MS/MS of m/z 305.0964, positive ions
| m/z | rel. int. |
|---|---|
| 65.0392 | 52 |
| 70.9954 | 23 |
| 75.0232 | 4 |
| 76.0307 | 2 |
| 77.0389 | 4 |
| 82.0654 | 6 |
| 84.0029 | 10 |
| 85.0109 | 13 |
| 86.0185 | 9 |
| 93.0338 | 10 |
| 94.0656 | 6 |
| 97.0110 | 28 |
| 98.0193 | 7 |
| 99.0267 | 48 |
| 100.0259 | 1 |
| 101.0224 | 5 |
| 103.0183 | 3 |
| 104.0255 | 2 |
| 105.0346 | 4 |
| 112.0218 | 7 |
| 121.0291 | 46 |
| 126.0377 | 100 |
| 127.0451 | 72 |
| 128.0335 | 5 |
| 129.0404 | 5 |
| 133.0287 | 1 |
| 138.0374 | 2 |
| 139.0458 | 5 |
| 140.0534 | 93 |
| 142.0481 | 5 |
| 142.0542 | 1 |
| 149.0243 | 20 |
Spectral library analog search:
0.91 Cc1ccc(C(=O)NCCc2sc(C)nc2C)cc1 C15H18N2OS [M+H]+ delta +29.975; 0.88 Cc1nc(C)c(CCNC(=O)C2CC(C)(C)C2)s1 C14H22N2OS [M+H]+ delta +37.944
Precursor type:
[M+H]+
Possible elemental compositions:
C12H17FN2O4S (-0.6 ppm), C11H19ClF2O5 (+0.7 ppm), C15H16N2O3S (+3.2 ppm); 60 CHNOPSFCl formulas within 10 ppm
What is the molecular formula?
C15H16N2O3S
Which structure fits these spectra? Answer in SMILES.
c1ccc(C(=O)O)cc1C(=O)NCCc1sc(C)nc1C
MS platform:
Bruker timsTOF Pro 2
Energy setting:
60 eV
Collision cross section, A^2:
166.5
